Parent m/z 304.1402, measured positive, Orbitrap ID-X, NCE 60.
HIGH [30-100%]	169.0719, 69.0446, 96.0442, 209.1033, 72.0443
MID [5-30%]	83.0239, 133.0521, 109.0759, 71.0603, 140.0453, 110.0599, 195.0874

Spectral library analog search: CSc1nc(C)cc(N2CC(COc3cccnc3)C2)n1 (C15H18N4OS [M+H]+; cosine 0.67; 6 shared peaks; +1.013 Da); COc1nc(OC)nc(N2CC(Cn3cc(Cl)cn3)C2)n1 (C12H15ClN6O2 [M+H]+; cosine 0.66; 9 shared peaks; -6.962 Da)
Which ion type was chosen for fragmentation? [M+H]+
Mass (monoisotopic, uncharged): 303.1331
Formulas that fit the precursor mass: C10H22FNO8 (-0.1 ppm), C14H17N5O3 (-0.7 ppm), C9H18ClN9O (+2.1 ppm), C13H21NO7 (+3.7 ppm); 15 CHNOPSFCl formulas within 5 ppm
Formula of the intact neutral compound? C14H17N5O3
Give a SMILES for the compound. COc1nc(OC)nc(N2CC(COc3cccnc3)C2)n1
